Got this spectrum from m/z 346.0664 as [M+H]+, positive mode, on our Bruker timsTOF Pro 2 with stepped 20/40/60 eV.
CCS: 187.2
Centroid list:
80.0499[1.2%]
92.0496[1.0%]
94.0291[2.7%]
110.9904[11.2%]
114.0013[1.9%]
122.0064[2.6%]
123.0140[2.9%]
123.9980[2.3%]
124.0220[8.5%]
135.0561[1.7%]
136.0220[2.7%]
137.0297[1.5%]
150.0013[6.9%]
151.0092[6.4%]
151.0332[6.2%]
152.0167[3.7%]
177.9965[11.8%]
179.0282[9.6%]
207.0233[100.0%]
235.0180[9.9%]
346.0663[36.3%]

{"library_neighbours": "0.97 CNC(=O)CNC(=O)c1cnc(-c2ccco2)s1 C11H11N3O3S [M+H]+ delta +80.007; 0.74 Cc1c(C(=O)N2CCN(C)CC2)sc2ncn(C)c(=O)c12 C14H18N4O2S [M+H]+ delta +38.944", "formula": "C16H12FN3O3S", "fragments": "235.0180 C10H7N2O3S+; 152.0167 C7H6NOS+; 151.0092 C7H5NOS+; 150.0013 C7H4NOS+; 124.0220 C6H6NS+", "groups": "amide, benzene ring, furan, thiazole, aryl fluoride", "smiles": "O=C(CNC(=O)c1cnc(-c2ccco2)s1)Nc1ccc(F)cc1"}
